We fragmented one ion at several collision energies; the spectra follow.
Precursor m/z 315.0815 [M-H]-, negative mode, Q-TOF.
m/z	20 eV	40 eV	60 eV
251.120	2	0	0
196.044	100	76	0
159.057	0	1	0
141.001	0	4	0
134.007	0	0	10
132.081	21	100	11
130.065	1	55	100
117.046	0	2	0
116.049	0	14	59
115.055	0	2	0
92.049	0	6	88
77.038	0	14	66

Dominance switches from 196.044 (C9H10NO2S-) to 130.065 (C9H8N-) across the collision energy range.
Predicted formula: C16H16N2O3S
Which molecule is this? 1,1-dioxo-N-phenyl-2,3,4,5-tetrahydro-1lambda6,4-benzothiazepine-4-carboxamide
Candidate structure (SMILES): c1(NC(=O)N2CCS(=O)(=O)c3ccccc3C2)ccccc1
